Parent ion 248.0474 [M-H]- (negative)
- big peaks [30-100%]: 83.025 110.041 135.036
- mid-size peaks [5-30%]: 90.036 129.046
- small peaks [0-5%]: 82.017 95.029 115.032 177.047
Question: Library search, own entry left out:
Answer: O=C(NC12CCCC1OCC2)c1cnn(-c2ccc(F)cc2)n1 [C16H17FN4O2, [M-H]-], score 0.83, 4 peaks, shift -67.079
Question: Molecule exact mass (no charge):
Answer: 249.0550
Question: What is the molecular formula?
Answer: C11H8FN3O3
Question: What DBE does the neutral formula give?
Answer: 9
Question: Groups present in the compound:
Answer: amide, benzene ring, aryl fluoride
Question: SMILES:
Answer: c1(F)cccc(NC(=O)C(=O)Nc2ccon2)c1
Question: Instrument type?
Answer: Bruker timsTOF Pro 2
Question: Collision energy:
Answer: 40 eV
Question: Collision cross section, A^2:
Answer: 151.3
